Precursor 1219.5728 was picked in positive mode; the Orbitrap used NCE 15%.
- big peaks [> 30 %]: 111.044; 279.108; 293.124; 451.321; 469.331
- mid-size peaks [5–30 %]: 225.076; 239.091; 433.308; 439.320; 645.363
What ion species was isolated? [M+H-H2O]+. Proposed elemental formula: C58H92O28. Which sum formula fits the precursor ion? C58H91O27+. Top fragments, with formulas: 645.363 C36H53O10+; 293.124 C12H21O8+; 279.108 C11H19O8+; 111.044 C6H7O2+. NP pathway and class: Terpenoids; Triterpenoids; Oleanane triterpenoids. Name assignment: Butyroside C. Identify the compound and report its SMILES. CC1OC(OC2C(O)COC(OC3C(C)OC(OC4C(OC(=O)C56CCC(C)(C)CC5C5=CCC7C8(C)CC(O)C(OC9OC(C(=O)O)C(O)C(O)C9O)C(C)(CO)C8C(O)CC7(C)C5(C)CC6)OCC(O)C4O)C(O)C3O)C2O)C(O)C(O)C1O. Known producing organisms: Mimusops laurifolia, Mimusops elengi.
